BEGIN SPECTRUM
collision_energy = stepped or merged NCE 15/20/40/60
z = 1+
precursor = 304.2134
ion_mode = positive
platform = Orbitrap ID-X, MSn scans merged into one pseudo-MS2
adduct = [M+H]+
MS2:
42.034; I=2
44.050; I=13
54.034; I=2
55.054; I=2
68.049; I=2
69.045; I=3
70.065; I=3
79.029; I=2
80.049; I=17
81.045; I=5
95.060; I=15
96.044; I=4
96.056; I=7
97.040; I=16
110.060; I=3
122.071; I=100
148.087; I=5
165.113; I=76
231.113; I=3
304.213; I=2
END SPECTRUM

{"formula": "C16H25N5O", "smiles": "CC1(C)CCC(NC(=O)N2CCN(c3ncccn3)CC2)C1"}
